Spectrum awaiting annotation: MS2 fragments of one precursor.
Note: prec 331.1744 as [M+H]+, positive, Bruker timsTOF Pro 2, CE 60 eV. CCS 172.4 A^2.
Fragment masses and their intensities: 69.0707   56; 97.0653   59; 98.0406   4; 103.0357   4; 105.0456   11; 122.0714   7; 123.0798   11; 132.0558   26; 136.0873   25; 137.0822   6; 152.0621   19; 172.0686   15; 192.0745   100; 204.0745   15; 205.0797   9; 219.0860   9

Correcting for [M+H]+, the parent compound comes out at 331.1744 - 1.0073 = 330.1671 Da.
formula_candidates=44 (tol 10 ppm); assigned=C15H21F3N4O; error=+1.1 ppm; rdbe=6
Breaking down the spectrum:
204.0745 C8H9F3N3+, loss of C7H13NO
192.0745 C7H9F3N3+, loss of C8H13NO
172.0686 C7H8F2N3+, loss of C8H14FNO
152.0621 C7H7FN3+, loss of C8H15F2NO
136.0873 C7H10N3+, loss of C8H12F3NO
132.0558 C7H6N3+, loss of C8H16F3NO
123.0798 C8H11O+, loss of C7H11F3N4
97.0653 C6H9O+, loss of C9H13F3N4
69.0707 C5H9+, loss of C10H13F3N4O
Fragment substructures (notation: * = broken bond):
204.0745 *Cc1nnc2n1CCCC2C(F)(F)F
192.0745 *c1nnc2n1CCCC2C(F)(F)F
136.0873 *Cc1nnc2n1CCCC2*
132.0558 *Cc1nnc2n1CCCC2*
Assigned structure CCC1(C(=O)N(C)Cc2nnc3n2CCCC3C(F)(F)F)CC1; molecular formula C15H21F3N4O.
